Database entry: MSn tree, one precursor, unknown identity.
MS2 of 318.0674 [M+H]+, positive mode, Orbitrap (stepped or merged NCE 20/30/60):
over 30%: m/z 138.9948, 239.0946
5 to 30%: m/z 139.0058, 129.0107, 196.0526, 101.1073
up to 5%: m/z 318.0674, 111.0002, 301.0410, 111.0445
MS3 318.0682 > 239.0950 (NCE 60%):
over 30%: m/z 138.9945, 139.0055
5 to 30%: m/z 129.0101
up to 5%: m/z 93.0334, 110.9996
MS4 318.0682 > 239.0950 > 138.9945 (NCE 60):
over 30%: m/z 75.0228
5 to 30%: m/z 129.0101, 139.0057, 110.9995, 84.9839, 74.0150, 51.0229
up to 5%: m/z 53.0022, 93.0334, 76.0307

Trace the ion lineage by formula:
C12H17ClN3O3S+ -(HNO2S)-> C12H16ClN2O+ -(C5H12N2)-> C7H4ClO+
Which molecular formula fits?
C12H16ClN3O3S
Suggested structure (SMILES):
NS(=O)(=O)N1CCCN(C(=O)c2ccc(Cl)cc2)CC1
